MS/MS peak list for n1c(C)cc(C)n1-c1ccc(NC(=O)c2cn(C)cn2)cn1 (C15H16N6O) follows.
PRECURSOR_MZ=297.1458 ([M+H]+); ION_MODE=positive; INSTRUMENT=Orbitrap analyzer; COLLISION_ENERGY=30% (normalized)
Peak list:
297.1462[14] 215.0928[5] 127.0499[100] 109.0394[17]
83.0601[6]
